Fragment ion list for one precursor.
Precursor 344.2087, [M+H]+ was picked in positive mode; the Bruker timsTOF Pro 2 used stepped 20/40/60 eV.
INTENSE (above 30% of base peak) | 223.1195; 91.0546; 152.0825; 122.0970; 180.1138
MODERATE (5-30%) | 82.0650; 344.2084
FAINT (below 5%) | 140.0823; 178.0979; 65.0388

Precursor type [M+H]+; M(neutral) = 344.2087 - 1.0073 = 343.2014 Da.
Taking C18H25N5O2 from the 29 candidates at 10 ppm (+1.7 ppm error, RDBE 9).
Annotated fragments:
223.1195 C10H15N4O2+, loss of C8H11N
180.1138 C9H14N3O+, loss of C9H12N2O
152.0825 C7H10N3O+, loss of C11H16N2O
122.0970 C8H12N+, loss of C10H14N4O2
91.0546 C7H7+, loss of C11H19N5O2; benzyl/tropylium
Fragmentation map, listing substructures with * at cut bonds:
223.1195 *C(=O)NCCCn1nc2n(c1=O)CCCC2
180.1138 *CCCn1nc2n(c1=O)CCCC2
152.0825 *Cn1nc2n(c1=O)CCCC2
122.0970 *N(C)Cc1ccccc1
Result: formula C18H25N5O2, SMILES c12nn(CCCNC(=O)N(C)Cc3ccccc3)c(=O)n1CCCC2
